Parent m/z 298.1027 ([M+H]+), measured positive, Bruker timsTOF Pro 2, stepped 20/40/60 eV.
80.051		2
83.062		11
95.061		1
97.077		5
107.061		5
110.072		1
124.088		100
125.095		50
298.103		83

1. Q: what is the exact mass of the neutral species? 297.0947
2. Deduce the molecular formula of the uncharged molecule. C13H16FN3O2S
3. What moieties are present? sulfonamide, benzene ring, pyrazole, aryl fluoride
4. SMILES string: Cc1cc(F)ccc1S(=O)(=O)Nc1c(C)c(C)nn1C
